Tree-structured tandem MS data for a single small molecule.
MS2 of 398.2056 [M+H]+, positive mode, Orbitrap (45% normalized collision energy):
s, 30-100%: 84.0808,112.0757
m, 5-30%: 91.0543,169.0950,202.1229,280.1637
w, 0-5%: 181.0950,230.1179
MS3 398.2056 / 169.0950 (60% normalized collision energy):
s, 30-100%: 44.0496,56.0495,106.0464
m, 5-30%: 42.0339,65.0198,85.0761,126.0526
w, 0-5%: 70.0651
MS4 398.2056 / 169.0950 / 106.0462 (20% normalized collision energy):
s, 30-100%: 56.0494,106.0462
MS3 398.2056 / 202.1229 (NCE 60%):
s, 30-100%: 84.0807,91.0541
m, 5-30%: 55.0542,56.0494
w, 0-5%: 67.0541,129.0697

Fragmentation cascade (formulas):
C20H27F3N3O2+, minus C14H15NO2 gives C6H12F3N2+, minus C2H6FN gives C4H6F2N+
C20H27F3N3O2+, minus C7H11F3N2O gives C13H16NO+
Q: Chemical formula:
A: C20H26F3N3O2
Q: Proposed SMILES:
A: O=C(Cc1ccccc1)N1CCCC(C(=O)N2CCN(CC(F)(F)F)CC2)C1
